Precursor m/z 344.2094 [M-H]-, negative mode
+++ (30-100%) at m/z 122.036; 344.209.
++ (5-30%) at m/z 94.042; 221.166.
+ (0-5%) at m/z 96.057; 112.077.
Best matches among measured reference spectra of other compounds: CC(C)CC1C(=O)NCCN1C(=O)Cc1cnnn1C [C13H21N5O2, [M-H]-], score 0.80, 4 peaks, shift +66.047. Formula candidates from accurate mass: C9H29FN9O2P (+0.3 ppm), C18H27N5O2 (+0.6 ppm), C13H27F4N5O (+4.4 ppm), C17H32ClN3O2 (-4.7 ppm), C13H25F2N9 (-9.9 ppm); 18 CHNOPSFCl formulas within 10 ppm. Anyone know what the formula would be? C18H27N5O2. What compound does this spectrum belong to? N-{2-[2-(3-methyl-1H-1,2,4-triazol-5-yl)acetyl]-octahydrocyclopenta[c]pyrrol-4-yl}cyclopentanecarboxamide. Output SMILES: Cc1n[nH]c(CC(=O)N2CC3CCC(NC(=O)C4CCCC4)C3C2)n1. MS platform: Bruker timsTOF Pro 2. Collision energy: stepped 20/40/60 eV. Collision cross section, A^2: 182.6.
